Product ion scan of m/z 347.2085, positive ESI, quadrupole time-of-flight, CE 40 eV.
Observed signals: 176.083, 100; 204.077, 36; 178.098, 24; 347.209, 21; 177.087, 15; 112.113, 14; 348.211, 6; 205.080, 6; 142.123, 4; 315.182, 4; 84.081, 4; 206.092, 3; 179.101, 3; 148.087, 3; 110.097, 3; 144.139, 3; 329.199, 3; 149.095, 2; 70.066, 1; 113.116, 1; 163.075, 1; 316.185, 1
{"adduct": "[M+H]+", "neutral_mass": "346.2005", "precursor_ion": "C18H27N4O3+", "fragments": "204.077 C10H10N3O2+, 178.098 C9H12N3O+, 176.083 C9H10N3O+, 142.123 C8H16NO+, 112.113 C7H14N+", "diagnostic_ions": "84.081 = tetrahydropyridinium (piperidine type)", "formula": "C18H26N4O3", "rdbe": "8", "groups": "amide, methoxy, piperidine, pyrazole, pyrimidine", "name": "6-[2-(4-methoxy-3,3-dimethylpiperidin-1-yl)-2-oxoethyl]-5,7-dimethyl-1H,2H-pyrazolo[1,5-a]pyrimidin-2-one", "smiles": "COC1CCN(C(=O)Cc2c(C)nc3cc(=O)[nH]n3c2C)CC1(C)C"}
